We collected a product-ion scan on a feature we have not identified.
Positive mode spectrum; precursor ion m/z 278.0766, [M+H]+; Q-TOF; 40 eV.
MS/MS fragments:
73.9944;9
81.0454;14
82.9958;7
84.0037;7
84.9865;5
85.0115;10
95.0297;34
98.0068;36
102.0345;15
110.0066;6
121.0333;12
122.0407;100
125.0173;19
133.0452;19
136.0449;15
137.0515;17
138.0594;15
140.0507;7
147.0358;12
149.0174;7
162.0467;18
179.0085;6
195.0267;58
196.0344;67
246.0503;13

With [M+H]+ as the ion type, we get M = 278.0766 - 1.0073 = 277.0693.
Of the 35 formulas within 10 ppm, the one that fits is C13H12FN3OS (+2.9 ppm, RDBE 9).
Formulas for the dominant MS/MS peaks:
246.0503 C12H9FN3S+, loss of methanol (CH4O)
196.0344 C8H7FN3S+, loss of C5H6O
179.0085 C8H4FN2S+, loss of C5H9NO
162.0467 C8H5FN3+, loss of C5H8OS
147.0358 C8H4FN2+, loss of C5H9NOS
95.0297 C6H4F+, loss of C7H9N3OS
84.9865 C2HN2S+, loss of C11H12FNO
Observed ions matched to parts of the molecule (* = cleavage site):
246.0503 *CC#CCSc1nnc(-c2ccccc2F)[nH]1
196.0344 *Sc1nnc(-c2ccccc2F)[nH]1
162.0467 *c1nnc(-c2ccccc2F)[nH]1
95.0297 *c1ccccc1F
Annotation: COCC#CCSc1nnc(-c2ccccc2F)[nH]1, C13H12FN3OS
